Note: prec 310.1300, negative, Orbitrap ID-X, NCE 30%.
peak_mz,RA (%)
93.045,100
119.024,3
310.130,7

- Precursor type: [M-H]-
- Monoisotopic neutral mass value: 311.1382
- What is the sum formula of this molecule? C16H17N5O2
- Top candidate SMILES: CC(C)n1nc(-c2ccco2)cc1NC(=O)Cc1cncnc1
